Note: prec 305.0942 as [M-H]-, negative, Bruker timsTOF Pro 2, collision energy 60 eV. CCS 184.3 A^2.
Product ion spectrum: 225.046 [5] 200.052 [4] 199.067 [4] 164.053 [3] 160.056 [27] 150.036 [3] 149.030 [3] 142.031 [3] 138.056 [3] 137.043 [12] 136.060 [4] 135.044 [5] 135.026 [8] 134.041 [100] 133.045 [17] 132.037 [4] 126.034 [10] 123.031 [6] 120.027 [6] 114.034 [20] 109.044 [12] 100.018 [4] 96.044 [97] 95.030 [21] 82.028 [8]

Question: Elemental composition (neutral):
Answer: C15H15FN2O4
Question: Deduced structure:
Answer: Cc1nc(C)c(C(=O)N(CC(=O)O)Cc2ccc(F)cc2)o1
